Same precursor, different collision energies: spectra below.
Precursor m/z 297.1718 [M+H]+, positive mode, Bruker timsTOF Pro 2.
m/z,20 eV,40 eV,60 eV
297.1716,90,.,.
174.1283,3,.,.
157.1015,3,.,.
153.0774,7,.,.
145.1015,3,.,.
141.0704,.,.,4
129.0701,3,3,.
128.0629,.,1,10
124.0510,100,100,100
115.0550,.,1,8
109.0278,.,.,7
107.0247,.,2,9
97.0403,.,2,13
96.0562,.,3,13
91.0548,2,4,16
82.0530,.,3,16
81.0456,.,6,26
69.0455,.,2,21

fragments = 128.0629 C10H8+; 124.0510 C5H6N3O+; 96.0562 C4H6N3+; 91.0548 C7H7+; 82.0530 C4H6N2+; 81.0456 C4H5N2+; 69.0455 C3H5N2+
formula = C17H20N4O
smiles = c1c(NC(=O)N2CC3(CCC3)C2c2ccccc2)cnn1C
